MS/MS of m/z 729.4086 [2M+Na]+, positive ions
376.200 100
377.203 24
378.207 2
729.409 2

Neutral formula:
C21H27N3O2
Give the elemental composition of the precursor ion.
C42H54N6NaO4+
Instrument:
Bruker timsTOF Pro 2
CE:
20/40/60 eV combined
CCS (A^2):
275.2
